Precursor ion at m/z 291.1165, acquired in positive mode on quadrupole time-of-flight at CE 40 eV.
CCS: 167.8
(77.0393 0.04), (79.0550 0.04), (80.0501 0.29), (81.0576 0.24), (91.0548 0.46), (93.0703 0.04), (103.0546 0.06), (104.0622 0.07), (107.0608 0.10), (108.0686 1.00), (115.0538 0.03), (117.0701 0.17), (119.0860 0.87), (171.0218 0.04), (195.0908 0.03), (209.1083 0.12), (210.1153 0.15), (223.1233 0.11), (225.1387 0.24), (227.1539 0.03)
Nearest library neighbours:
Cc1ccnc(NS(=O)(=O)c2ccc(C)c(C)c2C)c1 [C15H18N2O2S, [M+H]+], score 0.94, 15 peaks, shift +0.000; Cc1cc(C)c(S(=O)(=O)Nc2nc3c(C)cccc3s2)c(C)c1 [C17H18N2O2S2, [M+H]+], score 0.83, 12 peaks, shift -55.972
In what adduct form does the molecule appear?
[M+H]+
Identify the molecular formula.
C15H18N2O2S
Molecular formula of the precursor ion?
C15H19N2O2S+
Can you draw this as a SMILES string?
Cc1ccnc(NS(=O)(=O)c2cc(C)c(C)cc2C)c1
Assigned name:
2,4,5-trimethyl-N-(4-methylpyridin-2-yl)benzene-1-sulfonamide
